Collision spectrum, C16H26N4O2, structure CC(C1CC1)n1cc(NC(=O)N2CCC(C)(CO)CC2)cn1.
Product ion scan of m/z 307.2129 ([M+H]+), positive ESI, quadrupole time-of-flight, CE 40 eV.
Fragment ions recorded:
high (>30%) | 130.1231 110.0352 112.1126
mid (5-30%) | 156.1024 69.0702 239.1503 70.0656 83.0860 178.0982 95.0859
low (<5%) | 96.0814 122.0353 114.0556
Ion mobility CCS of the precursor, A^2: 185.1
